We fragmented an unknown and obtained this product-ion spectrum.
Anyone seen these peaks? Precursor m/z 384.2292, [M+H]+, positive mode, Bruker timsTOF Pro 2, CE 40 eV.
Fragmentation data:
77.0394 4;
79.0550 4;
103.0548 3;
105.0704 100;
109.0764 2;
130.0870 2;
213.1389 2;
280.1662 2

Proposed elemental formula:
C22H29N3O3
Anyone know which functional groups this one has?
carboxylic acid; amide; benzene ring; pyrrolidine; pyrazole
Report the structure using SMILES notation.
Cc1ccc(Cn2nc(C)c(CCC(=O)N3CCC(C)(C(=O)O)C3)c2C)cc1
